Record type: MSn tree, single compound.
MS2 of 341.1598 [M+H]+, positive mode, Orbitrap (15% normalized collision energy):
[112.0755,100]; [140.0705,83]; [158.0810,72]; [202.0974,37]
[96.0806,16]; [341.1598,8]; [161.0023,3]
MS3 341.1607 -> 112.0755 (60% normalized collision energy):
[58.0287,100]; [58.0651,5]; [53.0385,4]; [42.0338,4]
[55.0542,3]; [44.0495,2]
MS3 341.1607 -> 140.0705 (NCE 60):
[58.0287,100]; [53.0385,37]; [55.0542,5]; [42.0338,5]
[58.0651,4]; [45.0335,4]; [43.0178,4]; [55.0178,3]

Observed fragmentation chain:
C18H21N4O3+ -(C12H11N3O2)-> C6H10NO+
Formula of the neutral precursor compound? C18H20N4O3
Structure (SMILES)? CNC(=O)C1(c2nc(-c3ccc(N4CCCC4=O)cc3)no2)CCC1
